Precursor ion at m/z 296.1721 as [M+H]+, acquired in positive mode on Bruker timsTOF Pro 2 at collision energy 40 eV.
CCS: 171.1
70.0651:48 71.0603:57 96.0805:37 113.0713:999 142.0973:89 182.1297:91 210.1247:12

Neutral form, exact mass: 295.1644
Formula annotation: C13H21N5O3
Fragment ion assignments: 182.1297 C9H16N3O+, 142.0973 C6H12N3O+, 113.0713 C5H9N2O+
What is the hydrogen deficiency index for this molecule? 6
Annotated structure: C(CN1CCNC1=O)N1CC(O)C(Oc2cnn(C)c2)C1
